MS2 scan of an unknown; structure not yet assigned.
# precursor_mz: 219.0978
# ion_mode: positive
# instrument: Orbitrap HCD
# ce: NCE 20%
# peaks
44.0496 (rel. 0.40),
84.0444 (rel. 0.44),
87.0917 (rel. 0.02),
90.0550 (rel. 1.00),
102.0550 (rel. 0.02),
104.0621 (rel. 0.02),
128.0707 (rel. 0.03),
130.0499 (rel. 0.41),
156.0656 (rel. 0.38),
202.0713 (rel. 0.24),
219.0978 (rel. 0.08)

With [M+H]+ as the ion type, we get M = 219.0978 - 1.0073 = 218.0905.
Tolerance 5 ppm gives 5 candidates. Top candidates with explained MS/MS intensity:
C14H12F2 -0.8 ppm, 1%
C8H14N2O5 +1.2 ppm, 99%
C9H18N2S2 -2.8 ppm, 14%
C11H19ClS +4.2 ppm, 0%
C9H10N6O -5.0 ppm, 30%
Under C8H14N2O5, m/z 90.0550 reads as C3H8NO2+; under C9H10N6O it has no valid formula.
Formula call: C8H14N2O5 | +1.2 ppm | RDBE 3
Explaining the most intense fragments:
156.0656 C7H10NO3+, loss of CH5NO2
130.0499 C5H8NO3+, loss of C3H7NO2
90.0550 C3H8NO2+, loss of pyroglutamic acid (C5H7NO3)
84.0444 C4H6NO+, loss of C4H9NO4
44.0496 C2H6N+, loss of C6H9NO5
Chemotaxonomic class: Carboxylic acids and derivatives / Amino acids, peptides, and analogues
Identity: Gamma-Glutamylalanine, C8H14N2O5, structure CC(NC(=O)CCC(N)C(=O)O)C(=O)O.
